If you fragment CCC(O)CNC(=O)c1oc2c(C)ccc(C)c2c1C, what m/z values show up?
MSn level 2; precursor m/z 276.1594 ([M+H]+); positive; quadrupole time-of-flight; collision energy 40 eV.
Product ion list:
S >30%	187.0760 [C12H11O2+]
M 5-30%	91.0546, 116.0625 [C9H8+], 131.0860 [C10H11+]
W <5%	115.0545 [C9H7+], 129.0708 [C10H9+], 159.0804 [C11H11O+]
